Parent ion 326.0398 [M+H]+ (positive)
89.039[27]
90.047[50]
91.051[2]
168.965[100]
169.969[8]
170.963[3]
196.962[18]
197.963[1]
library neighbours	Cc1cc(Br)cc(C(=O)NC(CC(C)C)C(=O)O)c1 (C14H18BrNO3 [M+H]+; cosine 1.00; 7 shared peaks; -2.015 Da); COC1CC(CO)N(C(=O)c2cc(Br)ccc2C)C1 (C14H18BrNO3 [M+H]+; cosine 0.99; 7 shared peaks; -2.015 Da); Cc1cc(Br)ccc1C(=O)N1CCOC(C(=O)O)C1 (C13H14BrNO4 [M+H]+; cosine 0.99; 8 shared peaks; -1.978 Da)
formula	C14H16BrNO3
smiles	Cc1ccc(Br)cc1C(=O)N1CCCC(C(=O)O)C1
name	1-(5-bromo-2-methylbenzoyl)piperidine-3-carboxylic acid
instrument	Bruker timsTOF Pro 2
collision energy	60 eV
ccs	162.6
